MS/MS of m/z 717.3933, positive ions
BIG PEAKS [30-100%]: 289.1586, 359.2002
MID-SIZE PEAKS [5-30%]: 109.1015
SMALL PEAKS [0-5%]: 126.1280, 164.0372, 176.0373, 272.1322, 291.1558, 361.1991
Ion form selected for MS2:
[2M+H]+
Formula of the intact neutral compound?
C17H30N2O4S
Best-matching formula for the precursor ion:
C34H61N4O8S2+
Write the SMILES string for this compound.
CCCC(=O)NCC1CCC(CNC(=O)C2CCCS2(=O)=O)CC1
MS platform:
Bruker timsTOF Pro 2
Collision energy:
stepped 20/40/60 eV
CCS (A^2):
257.0
